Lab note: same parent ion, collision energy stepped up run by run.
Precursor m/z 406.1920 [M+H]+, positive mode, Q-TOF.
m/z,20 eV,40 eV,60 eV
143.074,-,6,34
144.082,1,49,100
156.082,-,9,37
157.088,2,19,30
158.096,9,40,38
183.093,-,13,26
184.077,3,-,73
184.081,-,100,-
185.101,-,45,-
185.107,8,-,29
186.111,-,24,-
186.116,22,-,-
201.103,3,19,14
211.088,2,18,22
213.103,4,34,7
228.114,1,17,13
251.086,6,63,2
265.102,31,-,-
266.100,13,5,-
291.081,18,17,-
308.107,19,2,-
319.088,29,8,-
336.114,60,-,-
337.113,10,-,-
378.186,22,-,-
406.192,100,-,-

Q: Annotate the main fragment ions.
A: 336.114 C14H18N5O3S+; 319.088 C14H15N4O3S+; 228.114 C13H14N3O+; 211.088 C13H11N2O+; 183.093 C12H11N2+
Q: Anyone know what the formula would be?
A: C19H27N5O3S
Q: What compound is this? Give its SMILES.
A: C1Cc2c(cccc2-n2nnc(C(=O)NC(CC)CC)c2C)CN1S(C)(=O)=O
